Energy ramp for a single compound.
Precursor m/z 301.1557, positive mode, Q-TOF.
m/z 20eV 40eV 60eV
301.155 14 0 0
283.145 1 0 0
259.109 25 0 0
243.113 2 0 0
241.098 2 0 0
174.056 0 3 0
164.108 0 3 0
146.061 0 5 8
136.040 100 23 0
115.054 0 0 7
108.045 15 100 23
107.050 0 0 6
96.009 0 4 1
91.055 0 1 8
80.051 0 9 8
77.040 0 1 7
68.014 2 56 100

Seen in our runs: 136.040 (C7H6NO2+) tops the low-energy scan, 68.014 (C3H2NO+) tops the high-energy scan.
{"adduct": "[M+H]+", "formula": "C17H20N2O3", "smiles": "C(=O)(Nc1cc(C(C)C)c(O)cc1C)c1conc1C1CC1"}
